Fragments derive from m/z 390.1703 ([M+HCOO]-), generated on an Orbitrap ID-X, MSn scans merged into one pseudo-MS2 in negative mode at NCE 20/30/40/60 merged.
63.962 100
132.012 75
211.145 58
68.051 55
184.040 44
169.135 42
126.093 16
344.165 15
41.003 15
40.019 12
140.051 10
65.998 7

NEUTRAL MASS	345.1722
FORMULA	C15H27N3O4S
NEUTRAL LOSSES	CH2O2 (formic acid from the adduct) to 344.165
GROUPS	amide; lactam; sulfonamide; piperazine
SMILES	CC(C)N1C(=O)CN(C(=O)CC2(C)CCS(=O)(=O)N2)CC1(C)C
